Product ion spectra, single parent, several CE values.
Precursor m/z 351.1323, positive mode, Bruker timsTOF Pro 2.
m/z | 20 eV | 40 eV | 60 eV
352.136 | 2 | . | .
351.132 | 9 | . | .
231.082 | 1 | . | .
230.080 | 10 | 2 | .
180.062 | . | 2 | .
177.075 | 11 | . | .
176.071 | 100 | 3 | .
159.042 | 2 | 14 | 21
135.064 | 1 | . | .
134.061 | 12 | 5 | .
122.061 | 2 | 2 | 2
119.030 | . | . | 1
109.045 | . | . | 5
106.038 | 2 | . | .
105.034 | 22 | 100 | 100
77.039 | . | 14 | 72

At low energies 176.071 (C10H10NO2+) dominates the spectrum; 105.034 (C7H5O+) does so at high energies.
Identify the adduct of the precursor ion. [M+H]+. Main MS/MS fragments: 176.071 C10H10NO2+; 159.042 C8H6F3+; 134.061 C8H8NO+; 105.034 C7H5O+; 77.039 C6H5+. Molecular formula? C18H17F3N2O2. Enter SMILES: O=C(CCNC(=O)c1ccccc1)NCc1cccc(C(F)(F)F)c1.
